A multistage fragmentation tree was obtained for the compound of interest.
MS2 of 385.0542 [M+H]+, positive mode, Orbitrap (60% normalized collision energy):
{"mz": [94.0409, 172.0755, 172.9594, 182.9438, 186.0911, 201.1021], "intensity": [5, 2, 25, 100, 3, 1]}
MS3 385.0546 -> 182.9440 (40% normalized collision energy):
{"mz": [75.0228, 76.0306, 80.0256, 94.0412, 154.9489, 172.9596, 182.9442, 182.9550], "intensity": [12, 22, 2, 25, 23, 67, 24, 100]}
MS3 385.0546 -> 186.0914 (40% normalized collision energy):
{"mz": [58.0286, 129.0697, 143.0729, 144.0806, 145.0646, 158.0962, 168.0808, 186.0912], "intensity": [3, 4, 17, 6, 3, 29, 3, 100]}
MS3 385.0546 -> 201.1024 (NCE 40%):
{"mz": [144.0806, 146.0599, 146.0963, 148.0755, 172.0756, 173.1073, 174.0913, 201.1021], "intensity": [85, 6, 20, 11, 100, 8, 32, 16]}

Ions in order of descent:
C19H18BrN2O2+ -(C12H14N2O)-> C7H4BrO+
C19H18BrN2O2+ -(C7H6BrNO)-> C12H12NO+
C19H18BrN2O2+ -(C7H5BrO)-> C12H13N2O+
1. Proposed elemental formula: C19H17BrN2O2
2. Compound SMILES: CN1C(=O)C2(CCN(C(=O)c3cccc(Br)c3)C2)c2ccccc21
